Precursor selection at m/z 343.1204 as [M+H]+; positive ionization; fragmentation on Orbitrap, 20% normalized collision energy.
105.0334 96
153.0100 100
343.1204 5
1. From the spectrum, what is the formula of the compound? C19H19ClN2O2
2. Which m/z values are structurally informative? 105.0334 = benzoyl
3. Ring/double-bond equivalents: 11
4. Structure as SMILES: Cc1ccc(Cl)cc1C(=O)N1CCN(C(=O)c2ccccc2)CC1
